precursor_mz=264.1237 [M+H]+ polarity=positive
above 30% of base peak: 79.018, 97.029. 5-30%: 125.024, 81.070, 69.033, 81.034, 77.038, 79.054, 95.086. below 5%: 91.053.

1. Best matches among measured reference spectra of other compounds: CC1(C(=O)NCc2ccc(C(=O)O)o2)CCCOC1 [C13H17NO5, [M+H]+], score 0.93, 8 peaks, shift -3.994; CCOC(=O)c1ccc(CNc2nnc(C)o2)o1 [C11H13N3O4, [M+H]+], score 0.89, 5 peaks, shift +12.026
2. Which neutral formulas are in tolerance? C7H17N7O2S (-0.1 ppm), C14H17NO4 (+2.5 ppm), C12H14FN5O (-6.9 ppm); 15 CHNOPSFCl formulas within 10 ppm
3. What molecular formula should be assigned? C14H17NO4
4. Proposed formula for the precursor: C14H18NO4+
5. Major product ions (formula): 125.024 C6H5O3+, 97.029 C5H5O2+, 81.070 C6H9+, 79.018 C5H3O+, 69.033 C4H5O+
6. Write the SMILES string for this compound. c1(CNC(=O)CC2CC=CCC2)ccc(C(=O)O)o1
7. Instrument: Bruker timsTOF Pro 2
8. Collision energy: 60 eV
9. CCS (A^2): 157.9
